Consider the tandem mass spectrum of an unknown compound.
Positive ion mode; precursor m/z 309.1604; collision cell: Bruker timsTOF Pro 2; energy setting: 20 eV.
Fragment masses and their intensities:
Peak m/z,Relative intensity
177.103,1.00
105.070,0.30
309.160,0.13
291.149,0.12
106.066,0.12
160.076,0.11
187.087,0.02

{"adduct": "[M+H]+", "precursor_ion": "C19H21N2O2+", "neutral_losses": "H2O (water) to 291.149", "formula": "C19H20N2O2", "smiles": "CC(C(=O)NC1CCN(c2ccccc2)C1=O)c1ccccc1"}
